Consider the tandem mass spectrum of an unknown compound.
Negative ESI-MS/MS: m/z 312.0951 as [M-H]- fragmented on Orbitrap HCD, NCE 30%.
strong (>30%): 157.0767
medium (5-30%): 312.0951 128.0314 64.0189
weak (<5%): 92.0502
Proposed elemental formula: C17H13F2N3O. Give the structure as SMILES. Cc1c(C(=O)Nc2cc(F)cc(F)c2)cnn1-c1ccccc1.
